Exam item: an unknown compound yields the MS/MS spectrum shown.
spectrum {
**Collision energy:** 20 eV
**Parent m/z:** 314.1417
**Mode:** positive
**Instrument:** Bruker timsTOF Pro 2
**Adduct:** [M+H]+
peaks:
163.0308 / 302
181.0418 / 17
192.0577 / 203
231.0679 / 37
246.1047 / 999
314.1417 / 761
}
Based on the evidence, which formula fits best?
C16H16FN5O
2D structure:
O=C(c1cc(F)cc2[nH]cnc12)N1CCCC(n2ccnc2)C1
Can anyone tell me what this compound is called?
6-fluoro-4-[3-(1H-imidazol-1-yl)piperidine-1-carbonyl]-1H-1,3-benzodiazole
